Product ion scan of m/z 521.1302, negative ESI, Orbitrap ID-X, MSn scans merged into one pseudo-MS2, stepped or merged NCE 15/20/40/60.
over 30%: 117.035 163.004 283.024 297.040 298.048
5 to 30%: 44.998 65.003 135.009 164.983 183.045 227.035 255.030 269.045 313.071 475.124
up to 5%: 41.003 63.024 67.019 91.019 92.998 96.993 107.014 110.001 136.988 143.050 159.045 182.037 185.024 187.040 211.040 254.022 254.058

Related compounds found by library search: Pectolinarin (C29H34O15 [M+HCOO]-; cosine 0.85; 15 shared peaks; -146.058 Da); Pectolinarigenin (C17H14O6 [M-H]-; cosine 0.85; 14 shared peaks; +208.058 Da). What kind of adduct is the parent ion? [M+HCOO]-. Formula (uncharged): C23H24O11. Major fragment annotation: 475.124 C23H23O11-; 298.048 C16H10O6-; 297.040 C16H9O6-. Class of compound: Flavonoids. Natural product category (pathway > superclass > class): Shikimates and Phenylpropanoids / Flavonoids. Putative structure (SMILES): c1(=O)cc(-c2ccc(OC)cc2)oc2cc(OC3OC(CO)C(O)C(O)C3O)c(OC)c(O)c12. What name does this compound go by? linaroside. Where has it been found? Linaria sessilis, Linaria kokanica, Lantana camara, Linaria kurdica.
